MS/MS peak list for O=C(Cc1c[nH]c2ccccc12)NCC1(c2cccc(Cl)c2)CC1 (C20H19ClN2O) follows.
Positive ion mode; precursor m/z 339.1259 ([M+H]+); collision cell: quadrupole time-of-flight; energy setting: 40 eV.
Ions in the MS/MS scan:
strong (>30%): 130.0656 [C9H8N+]
medium (5-30%): 125.0158 [C7H6Cl+] 129.0704 [C10H9+] 130.0788 [C10H10+] 137.0157 [C8H6Cl+] 165.0471 [C10H10Cl+] 182.0735 [C10H13ClN+]
weak (<5%): 128.0622 [C10H8+]
Collision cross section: 179.6
